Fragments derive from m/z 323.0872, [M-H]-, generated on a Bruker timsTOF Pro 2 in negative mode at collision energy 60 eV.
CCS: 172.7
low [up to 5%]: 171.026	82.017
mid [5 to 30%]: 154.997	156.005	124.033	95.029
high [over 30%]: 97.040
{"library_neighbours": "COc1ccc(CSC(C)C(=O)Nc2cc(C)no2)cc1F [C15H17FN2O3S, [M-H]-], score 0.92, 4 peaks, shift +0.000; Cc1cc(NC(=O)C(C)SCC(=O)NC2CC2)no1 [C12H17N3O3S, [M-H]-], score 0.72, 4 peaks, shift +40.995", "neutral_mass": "324.0944", "candidate_formulas": "C15H17FN2O3S (+0.3 ppm), C11H20ClF3O5 (-2.0 ppm), C12H21ClF4OS (+2.2 ppm), C18H13F5 (+2.3 ppm); 73 CHNOPSFCl formulas within 10 ppm", "formula": "C15H17FN2O3S", "fragments": "156.005 C7H5FOS-, 154.997 C7H4FOS-, 124.033 C7H5FO-, 97.040 C4H5N2O-", "smiles": "COc1ccc(F)cc1CSC(C)C(=O)Nc1cc(C)no1"}
